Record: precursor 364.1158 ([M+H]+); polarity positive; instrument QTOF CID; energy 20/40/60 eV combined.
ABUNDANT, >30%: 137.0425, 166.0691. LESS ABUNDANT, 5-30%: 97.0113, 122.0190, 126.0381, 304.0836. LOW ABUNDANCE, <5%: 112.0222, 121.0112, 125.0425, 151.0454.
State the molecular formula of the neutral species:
C17H21N3O2S2
What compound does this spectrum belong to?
3-(carbamoylamino)-N-methyl-N-{[4-(methylsulfanyl)phenyl]methyl}-3-(thiophen-2-yl)propanamide
Assigned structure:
CSc1ccc(CN(C)C(=O)CC(NC(N)=O)c2cccs2)cc1
